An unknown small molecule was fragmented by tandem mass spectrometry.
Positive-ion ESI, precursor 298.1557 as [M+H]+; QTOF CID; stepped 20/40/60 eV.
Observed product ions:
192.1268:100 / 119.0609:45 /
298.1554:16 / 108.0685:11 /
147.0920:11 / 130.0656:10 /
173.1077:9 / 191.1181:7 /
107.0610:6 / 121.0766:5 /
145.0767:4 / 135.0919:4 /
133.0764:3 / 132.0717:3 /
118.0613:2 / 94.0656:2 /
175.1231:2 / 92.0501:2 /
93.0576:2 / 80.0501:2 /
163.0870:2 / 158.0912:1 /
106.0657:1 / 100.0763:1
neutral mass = 297.1477
precursor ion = C17H20N3O2+
fragments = 192.1268 C11H16N2O+, 147.0920 C9H11N2+, 130.0656 C9H8N+, 119.0609 C7H7N2+, 108.0685 C6H8N2+
formula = C17H19N3O2
groups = alcohol, aniline nitrogen, nitrile, benzene ring, piperidine, furan
name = 5-({[2-(4-hydroxypiperidin-1-yl)phenyl]amino}methyl)furan-2-carbonitrile
smiles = N#Cc1ccc(CNc2ccccc2N2CCC(O)CC2)o1
